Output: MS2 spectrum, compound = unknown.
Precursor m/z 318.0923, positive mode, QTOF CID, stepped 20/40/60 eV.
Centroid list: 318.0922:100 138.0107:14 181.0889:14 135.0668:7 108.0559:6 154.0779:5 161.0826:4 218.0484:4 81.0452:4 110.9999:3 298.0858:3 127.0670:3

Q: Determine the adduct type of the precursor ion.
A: [M+H]+
Q: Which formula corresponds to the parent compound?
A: C15H13ClFN5
Q: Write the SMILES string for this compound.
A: FCCn1cc(Nc2ccnc(-c3cccc(Cl)c3)n2)cn1
